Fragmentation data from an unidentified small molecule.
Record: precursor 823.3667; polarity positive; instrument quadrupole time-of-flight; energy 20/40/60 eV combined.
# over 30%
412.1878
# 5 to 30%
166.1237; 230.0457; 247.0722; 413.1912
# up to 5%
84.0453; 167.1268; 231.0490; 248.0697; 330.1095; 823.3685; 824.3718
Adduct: [2M+H]+
Formula: C22H25N3O5
Rdbe: 12
Groups: amide; lactam; benzene ring
Smiles: O=C(NC1CC(=O)N(C2CCCCC2)C1)c1ncoc1-c1ccc2c(c1)OCCO2
